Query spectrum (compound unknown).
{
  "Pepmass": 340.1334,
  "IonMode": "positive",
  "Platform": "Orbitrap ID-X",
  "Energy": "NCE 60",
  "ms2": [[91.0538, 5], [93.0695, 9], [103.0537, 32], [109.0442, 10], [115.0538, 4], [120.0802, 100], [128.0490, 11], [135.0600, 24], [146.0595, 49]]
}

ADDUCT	[M+H-H2O]+
PRECURSOR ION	C20H19FNO3+
FRAGMENTS	146.0595 C9H8NO+; 135.0600 C9H8F+; 128.0490 C9H6N+; 120.0802 C8H10N+; 103.0537 C8H7+
FORMULA	C20H20FNO4
RDBE	11
SMILES	OC(CCCC(=O)N1C(=O)OCC1c1ccccc1)c1ccc(F)cc1
